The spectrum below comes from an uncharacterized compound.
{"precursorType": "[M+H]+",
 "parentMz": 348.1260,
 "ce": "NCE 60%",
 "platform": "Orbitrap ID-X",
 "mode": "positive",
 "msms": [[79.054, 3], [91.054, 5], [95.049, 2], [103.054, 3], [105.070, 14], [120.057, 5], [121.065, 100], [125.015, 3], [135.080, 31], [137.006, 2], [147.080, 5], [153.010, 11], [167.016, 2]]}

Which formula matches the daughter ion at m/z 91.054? C7H7+. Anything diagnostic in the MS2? 91.054 = benzyl/tropylium. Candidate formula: C18H21NO4S. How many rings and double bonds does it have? 9. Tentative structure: COc1ccc(C(CCO)NC(=O)c2cc3c(s2)CCOC3)cc1.
